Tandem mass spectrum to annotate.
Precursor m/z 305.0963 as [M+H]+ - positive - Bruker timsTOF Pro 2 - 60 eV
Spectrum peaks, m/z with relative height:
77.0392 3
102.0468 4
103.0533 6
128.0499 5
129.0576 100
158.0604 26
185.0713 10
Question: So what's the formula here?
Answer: C15H16N2O3S
Question: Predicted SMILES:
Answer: CS(=O)(=O)C1CCN(C(=O)c2cccc3ncccc23)C1
